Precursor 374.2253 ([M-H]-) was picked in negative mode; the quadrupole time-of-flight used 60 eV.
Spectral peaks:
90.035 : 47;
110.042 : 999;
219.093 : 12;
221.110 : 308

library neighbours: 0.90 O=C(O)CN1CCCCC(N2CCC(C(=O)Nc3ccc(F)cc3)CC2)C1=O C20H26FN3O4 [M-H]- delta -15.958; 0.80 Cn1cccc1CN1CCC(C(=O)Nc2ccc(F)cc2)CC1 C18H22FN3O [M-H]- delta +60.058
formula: C21H30FN3O2
groups: amide, urea, benzene ring, piperidine, aryl fluoride
smiles: CC1CCC(CNC(=O)N2CCC(C(=O)Nc3cccc(F)c3)CC2)CC1
